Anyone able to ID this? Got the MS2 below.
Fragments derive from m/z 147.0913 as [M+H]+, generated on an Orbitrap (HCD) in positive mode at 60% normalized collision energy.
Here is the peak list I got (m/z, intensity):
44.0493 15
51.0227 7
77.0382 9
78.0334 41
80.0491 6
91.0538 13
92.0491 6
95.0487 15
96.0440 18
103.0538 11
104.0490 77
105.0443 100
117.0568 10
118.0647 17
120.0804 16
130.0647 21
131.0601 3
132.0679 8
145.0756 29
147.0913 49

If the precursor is [M+H]+, then M = 147.0913 - 1.0073 = 146.0840 Da.
If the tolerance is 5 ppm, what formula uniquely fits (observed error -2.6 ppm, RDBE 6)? C9H10N2
Candidate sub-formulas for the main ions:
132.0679 C8H8N2+, loss of CH3
130.0647 C9H8N+, loss of ammonia (H3N)
118.0647 C8H8N+, loss of CH3N
117.0568 C8H7N+, loss of CH4N
105.0443 C6H5N2+, loss of C3H6
104.0490 C7H6N+, loss of C2H5N
80.0491 C5H6N+, loss of C4H5N
78.0334 C5H4N+, loss of C4H7N
51.0227 C4H3+, loss of C5H8N2
Candidate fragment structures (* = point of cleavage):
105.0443 *N=C(*)c1cccnc1
80.0491 *c1cccnc1
78.0334 *c1cccnc1
Biosynthetic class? Alkaloids > Nicotinic acid alkaloids > Pyridine alkaloids
Answer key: Myosmine (C9H10N2); SMILES c1cncc(C2=NCCC2)c1
